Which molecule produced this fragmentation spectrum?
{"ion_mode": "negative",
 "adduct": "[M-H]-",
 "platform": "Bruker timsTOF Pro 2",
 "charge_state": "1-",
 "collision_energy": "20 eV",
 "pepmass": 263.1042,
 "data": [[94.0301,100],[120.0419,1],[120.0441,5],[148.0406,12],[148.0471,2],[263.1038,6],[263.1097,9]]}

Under [M-H]-, neutral M equals 263.1042 + 1.0073 = 264.1115 Da.
The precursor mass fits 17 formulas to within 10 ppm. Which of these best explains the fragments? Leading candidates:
C13H16N2O4 +1.8 ppm, 100%
C11H18F2N2OS +2.6 ppm, 90%
C7H17N6O3P +5.7 ppm, 100%
C11H13FN6O -7.6 ppm, 98%
Equal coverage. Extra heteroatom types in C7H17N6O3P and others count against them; C13H16N2O4 stands (+1.8 ppm, RDBE 7).
Fragment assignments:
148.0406 C8H6NO2-, loss of C5H9NO2
120.0441 C7H6NO-, loss of C6H9NO3
94.0301 C5H4NO-, loss of C8H11NO3
Rough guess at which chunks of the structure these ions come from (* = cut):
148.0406 *C(=O)C(C)Oc1cccnc1
120.0441 *C(C)Oc1cccnc1
94.0301 *Oc1cccnc1
Conclusion: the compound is CC(Oc1cccnc1)C(=O)N1CCCC1C(=O)O, formula C13H16N2O4.
